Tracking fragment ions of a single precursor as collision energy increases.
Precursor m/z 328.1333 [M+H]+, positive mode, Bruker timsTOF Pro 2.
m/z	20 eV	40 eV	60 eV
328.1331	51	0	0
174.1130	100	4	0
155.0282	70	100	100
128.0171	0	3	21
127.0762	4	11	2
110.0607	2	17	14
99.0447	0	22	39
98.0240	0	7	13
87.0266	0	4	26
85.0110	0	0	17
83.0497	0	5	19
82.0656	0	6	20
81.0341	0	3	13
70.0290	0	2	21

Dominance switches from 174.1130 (C8H16NO3+) to 155.0282 (C6H7N2OS+) across the collision energy range.
FRAGMENTS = 174.1130 C8H16NO3+; 155.0282 C6H7N2OS+; 127.0762 C7H11O2+; 110.0607 C6H8NO+; 99.0447 C5H7O2+; 83.0497 C5H7O+; 82.0656 C5H8N+; 81.0341 C5H5O+
FORMULA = C14H21N3O4S
SMILES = CCOC(=O)C1(O)CCN(C(=O)Nc2nc(C)c(C)s2)CC1
NAME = ethyl 1-[(4,5-dimethyl-1,3-thiazol-2-yl)carbamoyl]-4-hydroxypiperidine-4-carboxylate
